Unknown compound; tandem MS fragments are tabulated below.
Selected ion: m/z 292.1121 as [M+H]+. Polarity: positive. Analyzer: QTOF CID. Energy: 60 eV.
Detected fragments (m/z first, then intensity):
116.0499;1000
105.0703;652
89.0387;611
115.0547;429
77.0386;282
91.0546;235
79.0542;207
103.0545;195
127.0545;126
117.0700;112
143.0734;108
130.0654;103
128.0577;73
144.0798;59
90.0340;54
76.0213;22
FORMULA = C14H17N3O2S
SMILES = CNC(=O)CSc1nnc(CC(C)c2ccccc2)o1
